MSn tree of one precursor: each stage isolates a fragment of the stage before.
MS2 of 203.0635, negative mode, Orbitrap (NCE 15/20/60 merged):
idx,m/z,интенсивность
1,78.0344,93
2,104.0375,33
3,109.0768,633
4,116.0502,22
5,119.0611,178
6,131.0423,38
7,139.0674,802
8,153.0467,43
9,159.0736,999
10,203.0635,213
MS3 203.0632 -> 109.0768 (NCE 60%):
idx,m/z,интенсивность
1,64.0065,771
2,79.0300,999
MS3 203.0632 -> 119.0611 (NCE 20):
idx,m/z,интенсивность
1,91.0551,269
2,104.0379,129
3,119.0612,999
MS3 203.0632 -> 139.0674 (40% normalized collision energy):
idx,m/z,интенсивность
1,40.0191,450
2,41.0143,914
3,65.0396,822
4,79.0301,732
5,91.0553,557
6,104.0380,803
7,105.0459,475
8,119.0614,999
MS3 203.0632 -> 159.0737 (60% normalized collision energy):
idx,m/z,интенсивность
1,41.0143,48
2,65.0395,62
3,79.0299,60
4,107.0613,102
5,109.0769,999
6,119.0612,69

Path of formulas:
C8H9F2N2O2- -(C2F2O2)-> C6H9N2-
C8H9F2N2O2- -(CH2F2O2)-> C7H7N2-
C8H9F2N2O2- -(CHFO2)-> C7H8FN2-
C8H9F2N2O2- -(CO2)-> C7H9F2N2-
ADDUCT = [M-H]-
FORMULA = C8H10F2N2O2
SMILES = FC(F)n1nc(C)c(CC(=O)O)c1C
